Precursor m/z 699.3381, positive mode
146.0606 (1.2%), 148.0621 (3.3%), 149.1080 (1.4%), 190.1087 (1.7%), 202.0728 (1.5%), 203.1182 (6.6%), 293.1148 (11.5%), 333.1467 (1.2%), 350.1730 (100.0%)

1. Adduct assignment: [2M+H]+
2. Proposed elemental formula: C18H19N7O
3. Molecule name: (4S,5R)-1-cyclopropyl-5-(pyridin-3-yl)-4-[({[1,2,4]triazolo[4,3-a]pyrazin-8-yl}amino)methyl]pyrrolidin-2-one
4. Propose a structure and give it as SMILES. O=C1CC(CNc2nccn3cnnc23)C(c2cccnc2)N1C1CC1
5. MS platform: Bruker timsTOF Pro 2
6. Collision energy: 40 eV
7. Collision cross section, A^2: 255.0
